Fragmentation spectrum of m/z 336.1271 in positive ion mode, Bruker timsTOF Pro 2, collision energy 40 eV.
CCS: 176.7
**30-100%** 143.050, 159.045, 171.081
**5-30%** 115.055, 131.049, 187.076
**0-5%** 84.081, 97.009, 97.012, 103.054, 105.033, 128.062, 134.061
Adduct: [M+H]+
Formula: C17H21NO4S
Groups: sulfonamide; benzene ring
Smiles: CCOc1ccc(S(=O)(=O)NCC2CCCO2)c2ccccc12
